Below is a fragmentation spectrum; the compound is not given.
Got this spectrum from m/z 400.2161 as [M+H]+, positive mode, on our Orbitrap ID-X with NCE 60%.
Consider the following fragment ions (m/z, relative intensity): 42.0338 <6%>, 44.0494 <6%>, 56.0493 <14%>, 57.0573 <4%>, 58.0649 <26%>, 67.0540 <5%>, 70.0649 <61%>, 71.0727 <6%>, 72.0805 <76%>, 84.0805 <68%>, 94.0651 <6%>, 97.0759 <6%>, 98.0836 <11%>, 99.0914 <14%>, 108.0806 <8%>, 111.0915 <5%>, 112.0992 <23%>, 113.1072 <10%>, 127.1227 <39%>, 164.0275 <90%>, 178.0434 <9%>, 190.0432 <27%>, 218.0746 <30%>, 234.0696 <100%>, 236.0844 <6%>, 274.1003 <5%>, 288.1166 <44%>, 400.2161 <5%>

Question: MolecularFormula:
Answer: C21H29N5OS
Question: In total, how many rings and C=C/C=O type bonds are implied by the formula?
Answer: 10
Question: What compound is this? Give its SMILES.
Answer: CCN1CCN(CC#CCOC2CCN(c3nc4cnccc4s3)CC2)CC1
